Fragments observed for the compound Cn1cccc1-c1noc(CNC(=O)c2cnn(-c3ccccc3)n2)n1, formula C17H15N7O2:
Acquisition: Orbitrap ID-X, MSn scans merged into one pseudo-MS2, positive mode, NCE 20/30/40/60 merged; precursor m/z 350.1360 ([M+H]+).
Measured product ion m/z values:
51.023 (7), 63.023 (6), 65.038 (22), 77.038 (18), 80.049 (9), 81.057 (34), 89.038 (23), 90.034 (7), 95.049 (10), 116.049 (16), 117.045 (31), 122.071 (47), 172.050 (100), 190.061 (28), 201.077 (44), 229.072 (7)
